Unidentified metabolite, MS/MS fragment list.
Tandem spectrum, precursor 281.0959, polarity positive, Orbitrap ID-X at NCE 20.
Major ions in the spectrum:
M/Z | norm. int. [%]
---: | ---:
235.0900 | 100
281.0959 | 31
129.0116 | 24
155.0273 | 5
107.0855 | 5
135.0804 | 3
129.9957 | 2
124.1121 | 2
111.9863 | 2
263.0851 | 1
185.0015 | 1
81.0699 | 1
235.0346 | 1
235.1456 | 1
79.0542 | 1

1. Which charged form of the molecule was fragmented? [M+H]+
2. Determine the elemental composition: C13H16N2O3S
3. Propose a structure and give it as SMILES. O=C(O)C1CC2CCCCC2N1C(=O)c1cscn1
